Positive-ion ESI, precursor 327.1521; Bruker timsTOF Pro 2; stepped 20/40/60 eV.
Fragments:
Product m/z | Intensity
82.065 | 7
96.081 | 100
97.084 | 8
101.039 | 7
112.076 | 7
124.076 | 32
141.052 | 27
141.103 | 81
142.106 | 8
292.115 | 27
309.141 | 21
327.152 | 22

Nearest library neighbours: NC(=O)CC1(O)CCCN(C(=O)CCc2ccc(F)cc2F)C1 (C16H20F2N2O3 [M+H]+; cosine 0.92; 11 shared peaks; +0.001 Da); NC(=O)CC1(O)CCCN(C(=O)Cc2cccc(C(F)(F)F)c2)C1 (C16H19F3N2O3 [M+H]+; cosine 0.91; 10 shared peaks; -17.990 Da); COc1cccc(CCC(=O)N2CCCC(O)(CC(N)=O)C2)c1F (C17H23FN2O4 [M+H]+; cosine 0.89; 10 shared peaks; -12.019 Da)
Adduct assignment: [M+H]+
Which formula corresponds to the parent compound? C16H20F2N2O3
Looking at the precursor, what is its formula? C16H21F2N2O3+
Formula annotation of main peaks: 141.103 C7H13N2O+; 141.052 C8H7F2+; 96.081 C6H10N+
Can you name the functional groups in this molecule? amide; alcohol; benzene ring; piperidine; aryl fluoride
Enter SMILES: NC(=O)CC1(O)CCCN(C(=O)CCc2cccc(F)c2F)C1
